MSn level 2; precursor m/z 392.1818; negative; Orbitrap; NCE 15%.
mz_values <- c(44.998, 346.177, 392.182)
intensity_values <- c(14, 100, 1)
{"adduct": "[M+HCOO]-", "formula": "C18H25N3O4", "fragments": "346.177 C18H24N3O4-", "rdbe": "8", "groups": "amide; alcohol; pyridine; piperidine", "name": "1-[2-(cyclohexyloxy)pyridine-4-carbonyl]-4-hydroxypiperidine-4-carboxamide", "smiles": "NC(=O)C1(O)CCN(C(=O)c2ccnc(OC3CCCCC3)c2)CC1"}
